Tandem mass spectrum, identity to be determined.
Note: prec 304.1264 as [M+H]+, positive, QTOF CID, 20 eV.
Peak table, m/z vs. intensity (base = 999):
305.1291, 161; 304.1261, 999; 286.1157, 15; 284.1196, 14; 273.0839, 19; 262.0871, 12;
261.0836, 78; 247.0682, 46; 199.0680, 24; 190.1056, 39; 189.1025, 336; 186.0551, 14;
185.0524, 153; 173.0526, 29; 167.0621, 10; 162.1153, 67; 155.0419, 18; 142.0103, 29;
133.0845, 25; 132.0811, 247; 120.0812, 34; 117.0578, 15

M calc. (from [M+H]+): 304.1264 - 1.0073 = 303.1191 Da
Mass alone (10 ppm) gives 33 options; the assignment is C16H15F2N3O, error +2.7 ppm, RDBE 10.
Candidate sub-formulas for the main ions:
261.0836 C14H11F2N2O+, loss of C2H5N
189.1025 C11H13N2O+, loss of C5H3F2N
185.0524 C8H7F2N2O+, loss of C8H9N
162.1153 C10H14N2+, loss of C6H2F2NO
132.0811 C9H10N+, loss of C7H6F2N2O
Identified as CN1CCN(C(=O)c2ncc(F)cc2F)c2ccccc2C1 (molecular formula C16H15F2N3O).
